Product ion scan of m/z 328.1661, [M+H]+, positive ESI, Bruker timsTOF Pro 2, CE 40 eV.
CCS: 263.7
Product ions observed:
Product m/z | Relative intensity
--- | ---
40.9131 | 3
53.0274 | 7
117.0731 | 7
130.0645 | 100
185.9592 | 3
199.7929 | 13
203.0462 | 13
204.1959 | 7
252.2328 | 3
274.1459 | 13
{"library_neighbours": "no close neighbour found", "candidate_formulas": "C11H27ClN5O2P (-0.8 ppm), C18H21N3O3 (+1.6 ppm), C13H27FNO5P (-6.9 ppm); 36 CHNOPSFCl formulas within 10 ppm", "formula": "C18H21N3O3", "fragments": "130.0645 C9H8N+, 53.0274 C3H3N+", "smiles": "CN(C(=O)C1CC1)c1ccccc1C(=O)NCc1c(C)noc1C", "name": "N-[(3,5-dimethyl-1,2-oxazol-4-yl)methyl]-2-(N-methylcyclopropaneamido)benzamide"}
